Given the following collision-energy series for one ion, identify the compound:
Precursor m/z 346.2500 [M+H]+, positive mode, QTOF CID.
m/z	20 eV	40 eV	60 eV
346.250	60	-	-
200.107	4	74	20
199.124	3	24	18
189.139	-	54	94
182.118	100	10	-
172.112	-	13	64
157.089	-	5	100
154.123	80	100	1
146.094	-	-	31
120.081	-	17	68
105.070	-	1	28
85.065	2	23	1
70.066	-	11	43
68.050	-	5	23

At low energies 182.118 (C10H16NO2+) dominates the spectrum; 157.089 (C11H11N+) does so at high energies.
fragments	200.107 C13H14NO+, 199.124 C13H15N2+, 189.139 C12H17N2+, 182.118 C10H16NO2+, 172.112 C12H14N+, 157.089 C11H11N+, 154.123 C9H16NO+, 120.081 C8H10N+
formula	C20H31N3O2
name	N-{3-[(dimethylamino)methyl]-5-methylphenyl}-1-(2,2-dimethylpropanoyl)pyrrolidine-2-carboxamide
smiles	CC(C)(C)C(=O)N1CCCC1C(=O)Nc1cc(C)cc(CN(C)C)c1
